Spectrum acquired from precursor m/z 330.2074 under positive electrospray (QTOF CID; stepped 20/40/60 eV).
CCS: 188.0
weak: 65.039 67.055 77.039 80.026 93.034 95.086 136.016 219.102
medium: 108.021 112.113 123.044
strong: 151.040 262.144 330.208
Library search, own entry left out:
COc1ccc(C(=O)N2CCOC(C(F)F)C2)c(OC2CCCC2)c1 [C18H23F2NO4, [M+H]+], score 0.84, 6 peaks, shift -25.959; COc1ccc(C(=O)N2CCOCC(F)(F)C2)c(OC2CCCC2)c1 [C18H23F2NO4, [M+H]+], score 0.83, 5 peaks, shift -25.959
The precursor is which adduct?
[M+H]+
Possible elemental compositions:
C20H27NO3 (+3.1 ppm), C18H29F2NS (+3.8 ppm), C10H25F2N7O3 (+4.3 ppm), C15H27F4NO2 (+7.1 ppm), C17H29ClFN3 (-10.0 ppm); 18 CHNOPSFCl formulas within 10 ppm
Molecular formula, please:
C20H27NO3
Major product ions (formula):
262.144 C15H20NO3+, 151.040 C8H7O3+, 123.044 C7H7O2+
2D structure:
COc1cc(C(=O)N2CCCC2C2CC2)ccc1OC1CCCC1
